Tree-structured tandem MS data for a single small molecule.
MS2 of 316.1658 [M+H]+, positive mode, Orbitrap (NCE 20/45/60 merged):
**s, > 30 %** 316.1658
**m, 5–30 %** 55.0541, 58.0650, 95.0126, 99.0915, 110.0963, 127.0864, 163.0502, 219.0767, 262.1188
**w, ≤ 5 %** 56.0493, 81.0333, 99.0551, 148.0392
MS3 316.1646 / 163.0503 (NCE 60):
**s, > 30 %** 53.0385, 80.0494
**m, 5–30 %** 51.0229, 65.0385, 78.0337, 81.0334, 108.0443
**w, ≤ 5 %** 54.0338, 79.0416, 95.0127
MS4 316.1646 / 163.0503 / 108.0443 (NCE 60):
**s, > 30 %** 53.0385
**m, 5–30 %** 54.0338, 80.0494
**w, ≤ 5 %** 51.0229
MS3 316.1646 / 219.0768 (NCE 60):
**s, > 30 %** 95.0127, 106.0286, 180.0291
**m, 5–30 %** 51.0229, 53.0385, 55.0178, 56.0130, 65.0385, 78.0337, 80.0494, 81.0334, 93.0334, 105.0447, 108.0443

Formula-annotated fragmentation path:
C17H22N3O3+, minus C9H15NO gives C8H7N2O2+, minus C2HNO gives C6H6NO+
C17H22N3O3+, minus C6H11N gives C11H11N2O3+
{"formula": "C17H21N3O3", "smiles": "O=C(c1cc(-c2ccco2)on1)N1CCCN(C2CCC2)CC1"}
